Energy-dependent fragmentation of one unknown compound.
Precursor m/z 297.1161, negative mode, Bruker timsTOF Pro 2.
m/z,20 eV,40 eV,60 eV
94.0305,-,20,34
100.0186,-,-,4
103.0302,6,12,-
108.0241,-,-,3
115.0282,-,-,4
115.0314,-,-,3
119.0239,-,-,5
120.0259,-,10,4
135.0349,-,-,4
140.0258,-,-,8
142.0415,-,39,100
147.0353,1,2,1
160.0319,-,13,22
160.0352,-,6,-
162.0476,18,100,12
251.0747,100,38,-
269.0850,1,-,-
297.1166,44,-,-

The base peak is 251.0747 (C14H8FN4-) when the collision energy is low and 142.0415 (C8H4N3-) when it is high.
Adduct	[M-H]-
Fragments	251.0747 C14H8FN4-; 162.0476 C8H5FN3-; 142.0415 C8H4N3-; 103.0302 C6H3N2-; 94.0305 C5H4NO-
Formula	C16H15FN4O
Smiles	CCOc1ncccc1CNc1ncnc2c(F)cccc12
